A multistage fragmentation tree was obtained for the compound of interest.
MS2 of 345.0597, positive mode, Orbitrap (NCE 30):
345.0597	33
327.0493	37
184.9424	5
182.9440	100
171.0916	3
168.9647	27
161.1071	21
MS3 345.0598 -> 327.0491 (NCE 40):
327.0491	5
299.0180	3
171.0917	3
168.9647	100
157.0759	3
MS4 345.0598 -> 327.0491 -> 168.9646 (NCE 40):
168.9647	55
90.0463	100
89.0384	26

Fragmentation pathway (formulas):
C17H18BrN2O+ -(H2O)-> C17H16BrN2+
Adduct	[M+H]+
Formula	C17H17BrN2O
Smiles	c1ccc(C(=O)Nc2ccccc2N2CCCC2)c(Br)c1
